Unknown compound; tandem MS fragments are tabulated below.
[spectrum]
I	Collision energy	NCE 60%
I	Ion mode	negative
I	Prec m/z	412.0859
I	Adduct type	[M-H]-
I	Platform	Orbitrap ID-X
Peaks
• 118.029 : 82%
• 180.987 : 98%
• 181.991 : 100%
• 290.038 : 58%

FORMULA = C21H19NO6S
GROUPS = methoxy, aniline nitrogen, sulfonamide, benzene ring
SMILES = COc1ccccc1Oc1ccc(S(=O)(=O)Nc2ccc3c(c2)OCCO3)cc1
